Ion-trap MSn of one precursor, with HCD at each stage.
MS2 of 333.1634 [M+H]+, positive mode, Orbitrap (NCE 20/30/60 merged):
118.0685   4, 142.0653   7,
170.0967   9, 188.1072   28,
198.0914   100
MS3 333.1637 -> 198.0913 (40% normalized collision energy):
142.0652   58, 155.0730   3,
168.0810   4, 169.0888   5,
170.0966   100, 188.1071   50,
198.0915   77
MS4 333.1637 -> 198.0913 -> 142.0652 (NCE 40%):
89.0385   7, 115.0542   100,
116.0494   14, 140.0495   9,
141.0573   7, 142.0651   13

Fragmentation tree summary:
C18H25N2O2S+ -(C5H13NOS)-> C13H12NO+ -(C3H4O)-> C10H8N+
- Formula: C18H24N2O2S
- 2D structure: CSCCC(CO)NC(=O)c1ccc2[nH]c3c(c2c1)CCCC3
- Structure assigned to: EiM08-40300
